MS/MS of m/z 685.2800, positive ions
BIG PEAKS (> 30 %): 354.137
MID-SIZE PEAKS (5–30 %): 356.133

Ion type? [2M+Na]+. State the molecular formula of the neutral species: C16H21N5OS. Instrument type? Bruker timsTOF Pro 2. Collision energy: 20 eV. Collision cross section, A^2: 253.9.
